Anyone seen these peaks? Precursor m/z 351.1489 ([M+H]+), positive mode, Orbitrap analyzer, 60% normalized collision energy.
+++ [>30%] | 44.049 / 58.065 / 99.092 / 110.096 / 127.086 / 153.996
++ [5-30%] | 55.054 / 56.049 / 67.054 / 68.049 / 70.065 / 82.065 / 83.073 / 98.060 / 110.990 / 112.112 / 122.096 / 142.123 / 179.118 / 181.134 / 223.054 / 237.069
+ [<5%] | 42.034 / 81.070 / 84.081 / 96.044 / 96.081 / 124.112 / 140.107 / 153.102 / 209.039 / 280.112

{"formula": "C16H22N4O3S", "groups": "amide; lactam; tertiary amine; piperidine; thiophene", "smiles": "CN1CCC(N2CCC(NC(=O)c3ccc(C(N)=O)s3)CC2)C1=O"}
